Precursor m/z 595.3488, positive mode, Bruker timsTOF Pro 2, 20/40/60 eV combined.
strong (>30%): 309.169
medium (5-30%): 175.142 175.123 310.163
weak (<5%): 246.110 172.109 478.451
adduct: [2M+Na]+
neutral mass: 286.1794
formula: C16H22N4O
fragments: 309.169 C16H22N4NaO+; 175.123 C11H15N2+
groups: urea, pyridine, pyrrolidine, alkyne
smiles: CC#CCNC(=O)NCc1ccc(C)nc1N1CCCC1
